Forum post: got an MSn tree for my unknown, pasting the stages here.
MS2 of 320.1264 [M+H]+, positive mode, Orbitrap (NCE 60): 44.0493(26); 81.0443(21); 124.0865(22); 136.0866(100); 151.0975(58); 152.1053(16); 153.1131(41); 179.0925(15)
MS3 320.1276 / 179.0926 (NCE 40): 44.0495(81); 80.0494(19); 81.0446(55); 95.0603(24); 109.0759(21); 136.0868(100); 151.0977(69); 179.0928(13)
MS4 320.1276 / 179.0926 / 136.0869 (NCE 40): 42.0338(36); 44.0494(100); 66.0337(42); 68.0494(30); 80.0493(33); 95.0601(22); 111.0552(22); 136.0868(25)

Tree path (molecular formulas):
C15H19ClN5O+, minus C7H8ClN gives C8H11N4O+, minus CHNO gives C7H10N3+
Formula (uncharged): C15H18ClN5O. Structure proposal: Cc1ccc(NC(=O)NCc2ccnc(N(C)C)n2)cc1Cl.
